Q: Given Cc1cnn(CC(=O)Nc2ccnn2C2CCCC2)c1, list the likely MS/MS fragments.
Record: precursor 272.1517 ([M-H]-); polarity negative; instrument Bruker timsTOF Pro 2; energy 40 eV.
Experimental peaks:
	81.045=14 (C4H5N2-)
	82.041=100 (C3H4N3-)
	93.045=5 (C5H5N2-)
	95.061=5 (C5H7N2-)
	107.012=3 (C4HN3O-)
	108.019=83 (C4H2N3O-)
	121.041=74 (C6H5N2O-)
	150.103=6 (C8H12N3-)
	204.088=35 (C9H10N5O-)
	272.152=22 (C14H18N5O-)
